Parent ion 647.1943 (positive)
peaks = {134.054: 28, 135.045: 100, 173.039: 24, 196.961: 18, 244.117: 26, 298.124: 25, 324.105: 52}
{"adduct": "[2M+H]+", "formula": "C14H17N3O4S", "smiles": "c1(C(=O)O)ccc(CNS(=O)(=O)c2cn(CC)c(C)n2)cc1", "instrument": "Bruker timsTOF Pro 2", "collision_energy": "60 eV", "ccs": "234.4"}
